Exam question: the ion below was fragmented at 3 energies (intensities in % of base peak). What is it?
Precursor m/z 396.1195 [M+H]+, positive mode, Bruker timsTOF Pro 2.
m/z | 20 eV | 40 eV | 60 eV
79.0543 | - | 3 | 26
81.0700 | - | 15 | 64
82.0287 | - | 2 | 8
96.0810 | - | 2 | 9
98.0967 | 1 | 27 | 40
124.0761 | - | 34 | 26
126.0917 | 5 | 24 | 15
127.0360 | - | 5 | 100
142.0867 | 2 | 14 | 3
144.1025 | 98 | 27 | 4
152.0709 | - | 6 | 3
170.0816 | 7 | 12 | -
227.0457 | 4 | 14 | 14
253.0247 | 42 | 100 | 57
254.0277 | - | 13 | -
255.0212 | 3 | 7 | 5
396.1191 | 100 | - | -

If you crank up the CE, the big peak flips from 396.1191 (C18H20F2N3O3S+) to 127.0360 (C7H5F2+).
Peak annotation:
253.0247 C11H7F2N2OS+, 170.0816 C8H12NO3+, 144.1025 C7H14NO2+, 142.0867 C7H12NO2+, 127.0360 C7H5F2+, 126.0917 C7H12NO+, 124.0761 C7H10NO+, 98.0967 C6H12N+
What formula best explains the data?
C18H19F2N3O3S
Molecular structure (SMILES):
CC1CN(C(=O)Nc2ncc(Cc3ccc(F)c(F)c3)s2)CCC1C(=O)O
